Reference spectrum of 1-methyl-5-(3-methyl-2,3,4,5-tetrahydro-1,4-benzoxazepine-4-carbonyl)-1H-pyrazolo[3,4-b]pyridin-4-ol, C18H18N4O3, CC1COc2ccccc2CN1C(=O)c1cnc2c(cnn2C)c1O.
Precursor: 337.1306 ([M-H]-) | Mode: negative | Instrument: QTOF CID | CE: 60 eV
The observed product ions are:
231.088 (8, C11H11N4O2-), 213.078 (3, C11H9N4O-), 191.058 (4, C8H7N4O2-), 190.062 (7, C9H8N3O2-), 175.039 (4), 173.047 (5, C8H5N4O-), 160.015 (4, C7H2N3O2-), 148.051 (100, C7H6N3O-), 147.043 (50, C9H7O2-), 146.036 (21, C7H4N3O-), 133.028 (85, C8H5O2-), 132.020 (5, C6H2N3O-), 121.040 (3), 119.025 (6, C6H3N2O-), 118.040 (4, C6H4N3-), 79.030 (7)
